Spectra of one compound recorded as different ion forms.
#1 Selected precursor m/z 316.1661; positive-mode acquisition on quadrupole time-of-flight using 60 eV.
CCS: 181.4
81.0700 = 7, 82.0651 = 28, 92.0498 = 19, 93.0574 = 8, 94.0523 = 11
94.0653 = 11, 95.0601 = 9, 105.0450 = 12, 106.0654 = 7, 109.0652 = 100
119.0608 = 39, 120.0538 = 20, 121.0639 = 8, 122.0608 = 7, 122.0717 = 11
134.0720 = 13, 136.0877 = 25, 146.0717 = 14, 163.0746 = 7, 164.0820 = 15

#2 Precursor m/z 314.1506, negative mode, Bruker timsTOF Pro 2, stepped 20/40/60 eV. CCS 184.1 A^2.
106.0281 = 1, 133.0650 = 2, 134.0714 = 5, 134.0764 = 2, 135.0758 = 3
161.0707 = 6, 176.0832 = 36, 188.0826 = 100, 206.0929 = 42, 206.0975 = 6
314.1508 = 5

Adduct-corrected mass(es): 315.1588 from 316.1661 as [M+H]+, 315.1579 from 314.1506 as [M-H]-.
- Formula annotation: C17H21N3O3
- Can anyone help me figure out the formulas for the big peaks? from the [M+H]+ precursor, 136.0877 C7H10N3+, 119.0608 C7H7N2+, 109.0652 C7H9O+, 92.0498 C6H6N+, 82.0651 C5H8N+
- Write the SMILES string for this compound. Cc1cc(CNc2cc(-c3ccoc3C)nn2CCO)c(C)o1
